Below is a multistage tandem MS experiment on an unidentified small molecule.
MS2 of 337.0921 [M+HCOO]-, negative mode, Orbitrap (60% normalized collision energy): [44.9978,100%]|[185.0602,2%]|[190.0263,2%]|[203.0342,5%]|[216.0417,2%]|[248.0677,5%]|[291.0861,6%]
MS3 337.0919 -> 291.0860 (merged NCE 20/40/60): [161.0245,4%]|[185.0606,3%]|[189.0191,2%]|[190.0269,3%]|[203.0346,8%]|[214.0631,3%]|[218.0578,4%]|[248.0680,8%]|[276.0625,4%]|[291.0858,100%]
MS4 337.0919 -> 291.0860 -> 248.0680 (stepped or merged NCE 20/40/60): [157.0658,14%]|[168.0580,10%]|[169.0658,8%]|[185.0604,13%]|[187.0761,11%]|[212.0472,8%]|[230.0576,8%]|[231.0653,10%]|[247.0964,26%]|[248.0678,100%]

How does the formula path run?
C16H17O8- -(CH2O2)-> C15H15O6- -(C2H3O)-> C13H12O5-
{"formula": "C15H16O6", "class": "Benzopyrans / 2-benzopyrans", "np_class": "Shikimates and Phenylpropanoids; Coumarins", "smiles": "COc1cc(O)c2c(c1)C1=CC(O)C(O)CC1(C)OC2=O", "name": "Altenuene"}
